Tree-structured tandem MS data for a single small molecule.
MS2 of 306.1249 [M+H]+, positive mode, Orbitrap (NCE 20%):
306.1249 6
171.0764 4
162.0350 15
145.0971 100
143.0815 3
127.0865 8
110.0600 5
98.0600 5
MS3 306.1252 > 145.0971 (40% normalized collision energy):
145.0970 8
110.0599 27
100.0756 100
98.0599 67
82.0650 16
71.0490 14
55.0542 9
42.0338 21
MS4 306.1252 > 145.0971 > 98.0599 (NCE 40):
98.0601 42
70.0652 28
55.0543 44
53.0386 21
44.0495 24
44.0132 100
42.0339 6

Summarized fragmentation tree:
C15H17FN3O3+ -(C9H4FNO)-> C6H13N2O2+ -(CH5NO)-> C5H8NO+
Which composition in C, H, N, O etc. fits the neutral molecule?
C15H16FN3O3
Candidate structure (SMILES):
NC(=O)C1(O)CCN(C(=O)c2cc3c(F)cccc3[nH]2)CC1
